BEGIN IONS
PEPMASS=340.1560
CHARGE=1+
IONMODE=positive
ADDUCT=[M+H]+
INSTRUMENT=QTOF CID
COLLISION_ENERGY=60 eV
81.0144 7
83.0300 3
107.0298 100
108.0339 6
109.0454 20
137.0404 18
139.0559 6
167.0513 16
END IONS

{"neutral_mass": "339.1482", "formula": "C17H22FNO5", "smiles": "COCc1cc(C(=O)N(CCC(=O)O)CC2CCCO2)ccc1F", "name": "3-{1-[4-fluoro-3-(methoxymethyl)phenyl]-N-[(oxolan-2-yl)methyl]formamido}propanoic acid"}
